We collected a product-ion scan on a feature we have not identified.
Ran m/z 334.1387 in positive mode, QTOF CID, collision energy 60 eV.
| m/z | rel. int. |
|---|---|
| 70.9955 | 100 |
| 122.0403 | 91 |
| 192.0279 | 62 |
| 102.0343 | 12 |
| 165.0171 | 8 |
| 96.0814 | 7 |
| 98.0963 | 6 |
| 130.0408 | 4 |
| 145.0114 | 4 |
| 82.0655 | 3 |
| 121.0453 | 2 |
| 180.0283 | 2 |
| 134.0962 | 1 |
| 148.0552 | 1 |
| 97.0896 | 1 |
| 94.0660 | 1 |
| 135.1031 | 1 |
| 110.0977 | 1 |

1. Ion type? [M+H]+
2. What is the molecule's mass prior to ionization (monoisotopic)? 333.1311
3. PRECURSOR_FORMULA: C17H21FN3OS+
4. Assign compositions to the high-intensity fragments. 192.0279 C10H7FNS+; 98.0963 C6H12N+; 96.0814 C6H10N+; 82.0655 C5H8N+
5. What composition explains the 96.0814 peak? C6H10N+
6. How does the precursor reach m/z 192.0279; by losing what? C7H14N2O
7. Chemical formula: C17H20FN3OS
8. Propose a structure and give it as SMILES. CC1(C(N)=O)CCCCN1Cc1csc(-c2ccccc2F)n1
